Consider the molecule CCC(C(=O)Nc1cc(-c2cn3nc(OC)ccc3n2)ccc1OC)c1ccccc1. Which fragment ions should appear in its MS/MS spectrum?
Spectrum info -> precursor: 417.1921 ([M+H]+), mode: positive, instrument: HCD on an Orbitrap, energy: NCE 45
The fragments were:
mz = [91.0538,119.0850,247.0533,256.0954,271.0846,271.1191,283.0831,417.1930]
RelativeIntensity = [100,27,3,26,2,91,5,2]
